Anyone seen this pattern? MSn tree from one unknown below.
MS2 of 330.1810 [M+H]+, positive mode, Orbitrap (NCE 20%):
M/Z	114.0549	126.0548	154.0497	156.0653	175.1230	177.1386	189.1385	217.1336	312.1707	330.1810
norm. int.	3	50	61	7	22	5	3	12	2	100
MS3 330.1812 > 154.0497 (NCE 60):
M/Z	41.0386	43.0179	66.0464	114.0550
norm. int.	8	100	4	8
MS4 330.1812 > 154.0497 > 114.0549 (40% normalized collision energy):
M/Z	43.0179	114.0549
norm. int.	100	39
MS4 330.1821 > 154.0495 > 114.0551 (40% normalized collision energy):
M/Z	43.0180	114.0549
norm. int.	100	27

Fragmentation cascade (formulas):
C18H24N3O3+ -(C11H16N2)-> C7H8NO3+ -(C2O)-> C5H8NO2+
C18H24N3O3+ -(C11H16N2)-> C7H8NO3+ -(C2O)-> C5H8NO2+
Formula	C18H23N3O3
Smiles	O(CC(=O)N1c2ccccc2N(C)CCC1C)Cc1cc(C)on1
